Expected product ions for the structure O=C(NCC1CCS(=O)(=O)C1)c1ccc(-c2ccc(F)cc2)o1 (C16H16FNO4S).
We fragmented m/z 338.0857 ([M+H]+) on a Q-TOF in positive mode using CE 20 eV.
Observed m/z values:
[189.0351, 1000](C11H6FO2+) [338.0856, 291](C16H17FNO4S+) [163.0556, 141](C10H8FO+) [176.0374, 65](C6H10NO3S+) [133.0323, 27](C5H9O2S+)
